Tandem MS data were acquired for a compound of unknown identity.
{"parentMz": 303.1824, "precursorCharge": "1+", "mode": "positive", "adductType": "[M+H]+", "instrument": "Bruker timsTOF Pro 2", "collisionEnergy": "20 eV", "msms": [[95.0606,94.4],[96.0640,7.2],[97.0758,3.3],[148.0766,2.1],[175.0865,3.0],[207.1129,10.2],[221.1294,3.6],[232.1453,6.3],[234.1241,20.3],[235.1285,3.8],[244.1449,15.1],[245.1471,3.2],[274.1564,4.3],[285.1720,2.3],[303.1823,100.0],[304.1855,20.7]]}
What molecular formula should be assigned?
C16H22N4O2
What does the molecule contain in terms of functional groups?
amide, tertiary amine, pyrrolidine, furan, imidazole
Structural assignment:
C(c1cncn1C)N1CCCC1c1ccc(CNC(C)=O)o1
